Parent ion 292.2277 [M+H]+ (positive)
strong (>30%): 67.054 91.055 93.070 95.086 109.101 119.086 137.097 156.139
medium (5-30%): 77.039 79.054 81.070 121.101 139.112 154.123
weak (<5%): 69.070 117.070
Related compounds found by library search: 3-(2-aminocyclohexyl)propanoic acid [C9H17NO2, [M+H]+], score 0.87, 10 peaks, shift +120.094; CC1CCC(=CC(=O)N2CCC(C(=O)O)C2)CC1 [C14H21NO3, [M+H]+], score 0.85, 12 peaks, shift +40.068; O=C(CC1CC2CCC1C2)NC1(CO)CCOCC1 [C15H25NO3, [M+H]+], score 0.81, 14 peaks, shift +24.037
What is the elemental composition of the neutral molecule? C18H29NO2
Give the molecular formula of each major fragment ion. 137.097 C9H13O+; 119.086 C9H11+; 109.101 C8H13+; 95.086 C7H11+; 91.055 C7H7+
What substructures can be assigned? amide
Top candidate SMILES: O=C(NC1CCCC12CCOCC2)C1CC12CCCCC2
What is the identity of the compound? N-{8-oxaspiro[4.5]decan-1-yl}spiro[2.5]octane-1-carboxamide
Which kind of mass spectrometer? Bruker timsTOF Pro 2
Energy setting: 40 eV
Collision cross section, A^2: 171.2
